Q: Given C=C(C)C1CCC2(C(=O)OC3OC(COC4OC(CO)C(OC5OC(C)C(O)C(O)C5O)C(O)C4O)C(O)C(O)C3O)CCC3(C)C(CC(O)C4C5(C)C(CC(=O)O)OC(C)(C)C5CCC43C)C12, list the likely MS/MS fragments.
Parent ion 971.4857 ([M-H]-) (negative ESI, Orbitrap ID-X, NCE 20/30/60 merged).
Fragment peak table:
<pre>
57.0342: 0.100
73.0290: 0.021
101.0238: 0.063
161.0445: 0.049
163.0603: 0.028
177.1280: 0.026
247.0817: 0.028
367.1243: 0.028
399.2907: 0.024
457.3321: 0.123
501.3223: 1.000
</pre>
